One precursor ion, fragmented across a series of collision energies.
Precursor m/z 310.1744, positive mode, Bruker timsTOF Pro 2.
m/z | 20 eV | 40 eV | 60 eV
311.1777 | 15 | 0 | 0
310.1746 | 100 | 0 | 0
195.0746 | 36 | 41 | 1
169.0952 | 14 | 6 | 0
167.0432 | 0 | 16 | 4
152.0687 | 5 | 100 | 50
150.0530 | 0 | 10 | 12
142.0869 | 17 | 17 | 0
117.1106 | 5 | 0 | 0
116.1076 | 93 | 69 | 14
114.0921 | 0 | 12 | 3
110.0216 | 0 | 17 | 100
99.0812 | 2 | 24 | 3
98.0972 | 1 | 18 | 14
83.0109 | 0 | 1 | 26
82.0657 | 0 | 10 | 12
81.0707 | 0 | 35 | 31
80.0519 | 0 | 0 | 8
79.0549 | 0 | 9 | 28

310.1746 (C13H23F3N3O2+) dominates at low energy and 110.0216 (C3H3F3N+) at high energy.
{"adduct": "[M+H]+", "fragments": "195.0746 C7H10F3N2O+; 169.0952 C6H12F3N2+; 167.0432 C5H6F3N2O+; 152.0687 C6H9F3N+; 150.0530 C6H7F3N+; 142.0869 C7H12NO2+; 116.1076 C6H14NO+; 114.0921 C6H12NO+", "formula": "C13H22F3N3O2", "smiles": "CC1CCN(C(=O)NC2CCN(CC(F)(F)F)C2)C1CO"}
